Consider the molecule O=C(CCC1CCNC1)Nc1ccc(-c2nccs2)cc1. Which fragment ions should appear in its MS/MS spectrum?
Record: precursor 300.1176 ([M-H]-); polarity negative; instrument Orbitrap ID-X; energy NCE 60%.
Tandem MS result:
+++ >30%: [117.045 175.033 [C9H7N2S-]]
++ 5-30%: [56.980 242.129]
